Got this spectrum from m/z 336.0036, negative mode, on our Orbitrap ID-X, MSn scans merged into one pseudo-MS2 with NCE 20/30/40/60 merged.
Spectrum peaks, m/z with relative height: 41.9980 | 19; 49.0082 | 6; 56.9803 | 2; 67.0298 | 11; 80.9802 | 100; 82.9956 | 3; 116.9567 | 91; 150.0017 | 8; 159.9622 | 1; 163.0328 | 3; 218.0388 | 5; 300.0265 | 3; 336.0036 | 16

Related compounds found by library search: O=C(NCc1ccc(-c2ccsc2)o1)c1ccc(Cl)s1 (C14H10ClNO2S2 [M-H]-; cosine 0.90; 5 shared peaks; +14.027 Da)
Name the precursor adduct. [M-H]-
Possible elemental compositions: C14H12ClN3OS2 (-0.5 ppm), C14H4ClN7O2 (-1.9 ppm), C15H13ClNO2PS (+4.6 ppm); 52 CHNOPSFCl formulas within 5 ppm
Formula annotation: C14H12ClN3OS2
Assign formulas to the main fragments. 116.9567 C4H2ClS-, 80.9802 C4HS-, 41.9980 CNO-
Which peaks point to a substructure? 41.9980 = cyanate
Elucidated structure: O=C(NCC(c1cccs1)n1cccn1)c1ccc(Cl)s1
